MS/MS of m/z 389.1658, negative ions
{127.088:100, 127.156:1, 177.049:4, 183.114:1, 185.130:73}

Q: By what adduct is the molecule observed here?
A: [M-H]-
Q: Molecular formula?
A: C19H26N4O3S
Q: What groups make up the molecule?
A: amide, alcohol, urea, benzene ring, piperidine, thiazole
Q: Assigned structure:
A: CCc1ccc2nc(NC(=O)N3CCC(C(=O)NCCCO)CC3)sc2c1
Q: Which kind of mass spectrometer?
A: Bruker timsTOF Pro 2
Q: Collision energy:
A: 40 eV
Q: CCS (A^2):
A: 196.0
